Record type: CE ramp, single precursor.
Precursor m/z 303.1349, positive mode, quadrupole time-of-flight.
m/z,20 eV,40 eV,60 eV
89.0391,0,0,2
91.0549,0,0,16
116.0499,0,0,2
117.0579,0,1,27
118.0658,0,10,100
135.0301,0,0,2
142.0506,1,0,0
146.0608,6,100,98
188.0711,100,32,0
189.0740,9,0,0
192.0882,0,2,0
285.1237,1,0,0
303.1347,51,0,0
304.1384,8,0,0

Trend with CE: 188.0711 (C11H10NO2+) dominant early, 118.0658 (C8H8N+) dominant late.
Fragmented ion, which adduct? [M+H]+. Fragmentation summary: 188.0711 C11H10NO2+; 146.0608 C9H8NO+; 118.0658 C8H8N+; 117.0579 C8H7N+; 91.0549 C7H7+. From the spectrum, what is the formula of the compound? C16H18N2O4. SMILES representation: C1CN(C(=O)c2ccc3c(c2)CCN3C(C)=O)CC1C(=O)O.
